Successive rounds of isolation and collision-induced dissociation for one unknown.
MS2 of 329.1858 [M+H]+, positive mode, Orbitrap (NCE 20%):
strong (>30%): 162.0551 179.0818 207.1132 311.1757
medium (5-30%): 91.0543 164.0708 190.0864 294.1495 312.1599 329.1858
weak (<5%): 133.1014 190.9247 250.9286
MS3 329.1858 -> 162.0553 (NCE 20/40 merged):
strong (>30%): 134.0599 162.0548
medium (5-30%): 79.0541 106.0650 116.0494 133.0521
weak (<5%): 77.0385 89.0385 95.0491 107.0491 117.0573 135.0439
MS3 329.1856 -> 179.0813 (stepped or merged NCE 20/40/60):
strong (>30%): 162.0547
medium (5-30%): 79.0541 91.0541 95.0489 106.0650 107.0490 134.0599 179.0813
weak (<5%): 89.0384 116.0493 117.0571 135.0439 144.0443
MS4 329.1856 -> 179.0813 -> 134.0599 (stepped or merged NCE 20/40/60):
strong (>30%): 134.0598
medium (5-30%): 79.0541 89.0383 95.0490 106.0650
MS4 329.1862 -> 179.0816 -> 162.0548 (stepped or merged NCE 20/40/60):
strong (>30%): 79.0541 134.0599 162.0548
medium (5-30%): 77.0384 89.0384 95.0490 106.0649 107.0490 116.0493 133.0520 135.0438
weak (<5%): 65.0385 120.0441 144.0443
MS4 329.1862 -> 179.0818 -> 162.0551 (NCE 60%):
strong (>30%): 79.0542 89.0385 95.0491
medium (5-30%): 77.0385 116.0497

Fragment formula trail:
C19H25N2O3+ -(C10H17NO)-> C9H8NO2+
C19H25N2O3+ -(C10H14O)-> C9H11N2O2+ -(CH3NO)-> C8H8NO+
C19H25N2O3+ -(C10H14O)-> C9H11N2O2+ -(H3N)-> C9H8NO2+
C19H25N2O3+ -(C10H14O)-> C9H11N2O2+ -(H3N)-> C9H8NO2+
What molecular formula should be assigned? C19H24N2O3
Compound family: Benzene and substituted derivatives / Benzoic acids and derivatives
Best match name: labetalol
SMILES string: CC(CCc1ccccc1)NCC(O)c1ccc(O)c(C(N)=O)c1
